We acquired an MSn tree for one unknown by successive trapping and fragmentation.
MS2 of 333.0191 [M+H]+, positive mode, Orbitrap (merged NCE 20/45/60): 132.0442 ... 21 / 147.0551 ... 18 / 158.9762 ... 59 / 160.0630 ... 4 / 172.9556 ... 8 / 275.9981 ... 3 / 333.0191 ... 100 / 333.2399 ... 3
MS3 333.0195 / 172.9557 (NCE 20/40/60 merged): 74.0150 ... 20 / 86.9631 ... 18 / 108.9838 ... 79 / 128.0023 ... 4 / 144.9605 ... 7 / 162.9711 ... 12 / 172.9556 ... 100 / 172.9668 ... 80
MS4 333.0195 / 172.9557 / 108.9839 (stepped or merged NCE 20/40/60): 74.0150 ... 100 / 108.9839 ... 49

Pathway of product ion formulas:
C16H11Cl2N2O2+, minus C9H8N2O gives C7H3Cl2O+, minus CHClO gives C6H2Cl+
1. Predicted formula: C16H10Cl2N2O2
2. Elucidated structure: O=C(Cn1cnc2ccccc2c1=O)c1ccc(Cl)c(Cl)c1
3. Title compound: 3-[2-(3,4-dichlorophenyl)-2-oxoethyl]-4(3H)-quinazolinone
